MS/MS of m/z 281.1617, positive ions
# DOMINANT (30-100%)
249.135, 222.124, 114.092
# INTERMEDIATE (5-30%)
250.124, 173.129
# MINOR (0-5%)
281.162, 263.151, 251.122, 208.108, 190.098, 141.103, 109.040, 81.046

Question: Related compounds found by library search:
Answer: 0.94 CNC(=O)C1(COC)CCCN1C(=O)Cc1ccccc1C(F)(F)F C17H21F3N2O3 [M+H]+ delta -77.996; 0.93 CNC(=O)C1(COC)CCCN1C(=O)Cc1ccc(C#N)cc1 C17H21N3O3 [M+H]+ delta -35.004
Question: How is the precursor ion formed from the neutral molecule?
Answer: [M+H]+
Question: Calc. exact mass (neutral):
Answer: 280.1535
Question: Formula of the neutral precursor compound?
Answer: C13H20N4O3
Question: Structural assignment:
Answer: CNC(=O)C1(COC)CCCN1C(=O)Cc1ccn[nH]1
Question: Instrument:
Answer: Bruker timsTOF Pro 2
Question: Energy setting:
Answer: 20 eV
